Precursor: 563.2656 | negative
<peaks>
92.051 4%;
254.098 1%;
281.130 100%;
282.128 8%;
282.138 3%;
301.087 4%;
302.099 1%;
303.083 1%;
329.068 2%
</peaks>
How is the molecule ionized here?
[2M-H]-
Molecular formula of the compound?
C17H18N2O2
Note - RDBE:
10
In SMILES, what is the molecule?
O=C(c1cccc(O)c1)N1CCC(Nc2ccccc2)C1
Instrument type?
Bruker timsTOF Pro 2
Collision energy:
40 eV
CCS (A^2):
227.7
